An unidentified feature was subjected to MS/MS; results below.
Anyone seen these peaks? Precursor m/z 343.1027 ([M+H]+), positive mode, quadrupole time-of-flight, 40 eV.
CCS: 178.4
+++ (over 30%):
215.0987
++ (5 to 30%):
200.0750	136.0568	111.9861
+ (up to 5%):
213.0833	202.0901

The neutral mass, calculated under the [M+H]+ assumption, is 343.1027 - 1.0073 = 342.0954 Da.
formula_candidates=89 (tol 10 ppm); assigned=C17H15FN4OS; error=+1.1 ppm; rdbe=12
Top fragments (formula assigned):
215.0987 C13H12FN2+, loss of C4H4N2OS
213.0833 C13H10FN2+, loss of C4H6N2OS
200.0750 C12H9FN2+, loss of C5H7N2OS
111.9861 C4H2NOS+, loss of C13H14FN3
Bond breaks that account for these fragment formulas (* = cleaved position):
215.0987 *CCCC(*)c1nc(-c2ccccc2F)c[nH]1
213.0833 *CCCC(*)c1nc(-c2ccccc2F)c[nH]1
200.0750 *CCC(*)c1nc(-c2ccccc2F)c[nH]1
111.9861 *C(=O)c1cscn1
The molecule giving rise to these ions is c1(-c2ccccc2F)c[nH]c(C2CCCN2C(=O)c2cscn2)n1 (C17H15FN4OS).
